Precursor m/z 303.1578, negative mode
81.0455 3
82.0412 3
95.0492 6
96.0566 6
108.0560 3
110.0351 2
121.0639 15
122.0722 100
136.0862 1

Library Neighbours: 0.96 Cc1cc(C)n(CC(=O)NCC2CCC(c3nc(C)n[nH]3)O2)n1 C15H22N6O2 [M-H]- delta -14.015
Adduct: [M-H]-
Formula: C14H20N6O2
Precursor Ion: C14H19N6O2-
Fragments: 122.0722 C6H8N3-, 96.0566 C4H6N3-, 95.0492 C6H7O-
Groups: amide; pyrazole
Smiles: Cc1n[nH]c(C2CCC(CNC(=O)Cn3nccc3C)O2)n1
Name: N-{[(2R,5S)-5-(3-methyl-1H-1,2,4-triazol-5-yl)oxolan-2-yl]methyl}-2-(5-methyl-1H-pyrazol-1-yl)acetamide
Instrument: Bruker timsTOF Pro 2
Collision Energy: 60 eV
Ccs: 171.6
